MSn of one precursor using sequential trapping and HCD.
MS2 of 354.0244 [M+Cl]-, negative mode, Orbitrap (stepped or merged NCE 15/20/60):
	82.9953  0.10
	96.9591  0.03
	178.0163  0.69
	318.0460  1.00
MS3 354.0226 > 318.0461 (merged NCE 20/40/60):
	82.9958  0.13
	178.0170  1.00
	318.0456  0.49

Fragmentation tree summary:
C15H14Cl2N3OS- -(ClH)-> C15H13ClN3OS-
{"formula": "C15H14ClN3OS", "smiles": "OC(CCNc1ncnc2ccc(Cl)cc12)c1ccsc1"}
